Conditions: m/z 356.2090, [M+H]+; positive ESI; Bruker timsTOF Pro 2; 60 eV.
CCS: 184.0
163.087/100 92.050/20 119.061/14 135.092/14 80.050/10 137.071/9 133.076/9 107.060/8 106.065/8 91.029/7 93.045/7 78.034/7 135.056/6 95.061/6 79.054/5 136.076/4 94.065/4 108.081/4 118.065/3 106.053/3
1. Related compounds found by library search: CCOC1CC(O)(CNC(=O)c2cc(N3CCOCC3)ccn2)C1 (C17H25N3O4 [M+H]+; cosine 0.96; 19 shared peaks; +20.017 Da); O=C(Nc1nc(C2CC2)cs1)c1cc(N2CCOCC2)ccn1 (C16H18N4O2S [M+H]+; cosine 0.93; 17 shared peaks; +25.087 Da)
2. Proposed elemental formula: C19H25N5O2
3. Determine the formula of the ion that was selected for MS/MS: C19H26N5O2+
4. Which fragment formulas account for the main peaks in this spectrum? 163.087 C9H11N2O+; 137.071 C7H9N2O+; 135.092 C8H11N2+; 133.076 C8H9N2+; 119.061 C7H7N2+; 107.060 C6H7N2+; 92.050 C6H6N+; 80.050 C5H6N+
5. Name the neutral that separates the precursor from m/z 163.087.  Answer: C10H15N3O
6. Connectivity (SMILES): N1(c2ccnc(C(=O)N3CCC(Cc4cnn(C)c4)C3)c2)CCOCC1
